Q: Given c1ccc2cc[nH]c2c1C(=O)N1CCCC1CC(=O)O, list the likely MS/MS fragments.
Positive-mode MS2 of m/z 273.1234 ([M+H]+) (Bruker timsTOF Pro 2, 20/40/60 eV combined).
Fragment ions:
strong (>30%): 116.0503 144.0451
medium (5-30%): 89.0397
weak (<5%): 213.1027 255.1133 273.1243
